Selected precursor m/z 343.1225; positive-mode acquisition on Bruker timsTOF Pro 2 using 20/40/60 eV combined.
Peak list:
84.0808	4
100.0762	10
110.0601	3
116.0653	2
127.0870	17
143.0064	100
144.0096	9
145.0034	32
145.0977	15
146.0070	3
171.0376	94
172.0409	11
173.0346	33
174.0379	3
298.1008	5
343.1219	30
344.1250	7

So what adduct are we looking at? [M+H]+. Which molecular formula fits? C16H20ClFN2O3. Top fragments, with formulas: 298.1008 C15H18ClFNO2+, 171.0376 C9H9ClF+, 145.0977 C6H13N2O2+, 127.0870 C6H11N2O+, 100.0762 C5H10NO+. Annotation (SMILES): CC(C)(C(=O)N1CCCC(O)(C(N)=O)C1)c1ccc(Cl)cc1F. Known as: 1-[2-(4-chloro-2-fluorophenyl)-2-methylpropanoyl]-3-hydroxypiperidine-3-carboxamide.
